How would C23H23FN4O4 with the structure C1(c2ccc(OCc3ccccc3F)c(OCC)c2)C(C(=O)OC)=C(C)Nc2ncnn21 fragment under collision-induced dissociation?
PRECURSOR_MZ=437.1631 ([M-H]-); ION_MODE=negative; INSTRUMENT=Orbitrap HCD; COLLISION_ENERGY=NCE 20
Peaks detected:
> 30 % at m/z 328.116.
5–30 % at m/z 191.056,297.098,299.078,313.093,437.162.
≤ 5 % at m/z 269.102.
